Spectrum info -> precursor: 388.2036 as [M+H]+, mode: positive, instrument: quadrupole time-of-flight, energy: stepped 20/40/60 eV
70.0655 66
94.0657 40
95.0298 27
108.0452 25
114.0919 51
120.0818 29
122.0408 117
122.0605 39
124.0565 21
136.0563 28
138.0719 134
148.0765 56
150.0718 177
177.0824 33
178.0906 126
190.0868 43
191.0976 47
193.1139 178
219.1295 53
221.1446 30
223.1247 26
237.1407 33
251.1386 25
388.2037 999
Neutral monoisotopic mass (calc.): 387.1958. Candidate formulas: C21H26FN3O3 (+1.3 ppm), C15H31ClFN3O5 (+7.0 ppm), C14H31FN3O6P (+7.4 ppm), C13H27F2N5O6 (+8.7 ppm); 73 CHNOPSFCl formulas within 10 ppm. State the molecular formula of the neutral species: C21H26FN3O3. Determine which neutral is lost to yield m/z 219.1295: C8H11NO3. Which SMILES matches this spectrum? CC(=O)Nc1ccc(OCC(O)CN2CCN(c3ccc(F)cc3)CC2)cc1.
